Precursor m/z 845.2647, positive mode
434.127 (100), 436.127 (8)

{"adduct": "[2M+Na]+", "formula": "C20H21N5O3S", "instrument": "Bruker timsTOF Pro 2", "collision_energy": "20 eV", "ccs": "278.2"}
